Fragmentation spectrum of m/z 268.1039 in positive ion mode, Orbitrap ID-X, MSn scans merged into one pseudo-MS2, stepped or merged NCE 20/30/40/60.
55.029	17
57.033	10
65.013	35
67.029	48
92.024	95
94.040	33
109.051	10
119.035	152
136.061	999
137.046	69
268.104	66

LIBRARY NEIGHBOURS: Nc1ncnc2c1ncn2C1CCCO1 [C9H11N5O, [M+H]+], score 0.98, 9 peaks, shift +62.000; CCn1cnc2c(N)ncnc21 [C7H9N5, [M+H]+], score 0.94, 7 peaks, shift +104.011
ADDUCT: [M+H]+
FORMULA: C10H13N5O4
FRAGMENTS: 136.061 C5H6N5+; 119.035 C5H3N4+
NEUTRAL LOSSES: C5H8O4 (an anhydropentose) to 136.061
RDBE: 7
CLASS: Nucleosides, nucleotides, and analogues > Purine nucleosides
SMILES: Nc1ncnc2c1ncn2C1OC(CO)C(O)C1O
REPORTED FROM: Crocus sativus, Ophiocordyceps sinensis, among others
